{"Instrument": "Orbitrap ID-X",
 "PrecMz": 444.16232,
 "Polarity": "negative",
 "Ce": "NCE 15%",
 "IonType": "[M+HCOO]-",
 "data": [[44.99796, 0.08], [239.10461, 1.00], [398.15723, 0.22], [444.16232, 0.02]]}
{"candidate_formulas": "C10H22F5N7O4 (-3.1 ppm), C18H26FN3O4S (+3.3 ppm), C18H21N7O4 (-3.5 ppm), C17H29Cl2F2N3O (-3.7 ppm), C20H24F3NO4 (-4.1 ppm); 53 CHNOPSFCl formulas within 5 ppm", "formula": "C18H21N7O4", "smiles": "CNC(=O)C1OC(n2cnc3c(NCc4ccc(N)cc4)ncnc32)C(O)C1O", "name": "Ab-meca"}
